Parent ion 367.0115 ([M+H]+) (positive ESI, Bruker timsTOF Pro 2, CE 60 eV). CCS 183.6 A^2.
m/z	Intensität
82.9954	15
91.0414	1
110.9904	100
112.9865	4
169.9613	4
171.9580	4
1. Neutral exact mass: 366.0038
2. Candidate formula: C15H15BrN2O2S
3. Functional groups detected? amide, benzene ring, thiophene, aryl bromide
4. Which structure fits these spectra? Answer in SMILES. O=C(CCCNC(=O)c1ccsc1)Nc1ccc(Br)cc1
